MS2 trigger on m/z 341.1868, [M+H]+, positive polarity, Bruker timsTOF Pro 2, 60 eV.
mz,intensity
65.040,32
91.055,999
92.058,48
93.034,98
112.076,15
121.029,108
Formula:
C20H24N2O3
Putative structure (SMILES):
O=C(NCC1CN(Cc2ccccc2)CCCO1)c1cccc(O)c1
